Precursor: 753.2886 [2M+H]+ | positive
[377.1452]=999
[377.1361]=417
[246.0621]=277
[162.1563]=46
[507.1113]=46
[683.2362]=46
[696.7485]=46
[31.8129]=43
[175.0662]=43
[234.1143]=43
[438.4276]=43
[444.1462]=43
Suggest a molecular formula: C20H19F3N2O2
Functional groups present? amide; lactam; benzene ring; trifluoromethyl
Can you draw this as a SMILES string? C1(C)(C)C(=O)Nc2cc(C(=O)NCc3ccc(C(F)(F)F)cc3C)ccc21
Which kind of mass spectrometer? Bruker timsTOF Pro 2
Energy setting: stepped 20/40/60 eV
Collision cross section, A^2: 251.6
